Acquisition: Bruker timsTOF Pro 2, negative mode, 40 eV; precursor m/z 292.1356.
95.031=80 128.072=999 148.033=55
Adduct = [M-H]-
Formula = C16H20FNO3
Precursor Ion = C16H19FNO3-
Groups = carboxylic acid, amide, benzene ring, piperidine, aryl fluoride
Smiles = CC(CC(=O)N1CCCCC1C(=O)O)c1ccccc1F
